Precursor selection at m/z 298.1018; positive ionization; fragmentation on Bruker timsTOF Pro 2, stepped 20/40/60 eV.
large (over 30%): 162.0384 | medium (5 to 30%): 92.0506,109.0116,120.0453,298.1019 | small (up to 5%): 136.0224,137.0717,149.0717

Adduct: [M+H]+
Neutral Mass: 297.0936
Formula: C16H15N3OS
Groups: amide, benzene ring, pyridine, thiazole
Smiles: O=C(NCCc1nc2ccccc2s1)c1cccnc1C
Name: N-[2-(1,3-benzothiazol-2-yl)ethyl]-2-methylpyridine-3-carboxamide
